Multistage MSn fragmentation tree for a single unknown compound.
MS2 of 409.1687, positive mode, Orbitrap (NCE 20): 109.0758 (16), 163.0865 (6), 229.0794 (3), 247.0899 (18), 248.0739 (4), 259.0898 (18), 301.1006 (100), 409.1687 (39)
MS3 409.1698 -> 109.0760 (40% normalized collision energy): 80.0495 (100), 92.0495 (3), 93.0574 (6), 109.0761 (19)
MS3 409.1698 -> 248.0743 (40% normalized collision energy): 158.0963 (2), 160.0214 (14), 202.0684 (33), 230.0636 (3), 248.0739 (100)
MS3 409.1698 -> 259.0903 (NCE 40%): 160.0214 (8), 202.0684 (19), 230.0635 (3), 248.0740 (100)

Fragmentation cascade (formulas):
C22H25N4O2S+ -(C16H16N2O2S)-> C6H9N2+
C22H25N4O2S+ -(C8H10N2O)-> C14H15N2OS+
Question: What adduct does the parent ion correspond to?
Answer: [M+H]+
Question: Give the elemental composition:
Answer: C22H24N4O2S
Question: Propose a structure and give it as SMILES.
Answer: CC(C)c1ccc(-c2nc(C(=O)NCCC(=O)NCc3cccnc3)cs2)cc1
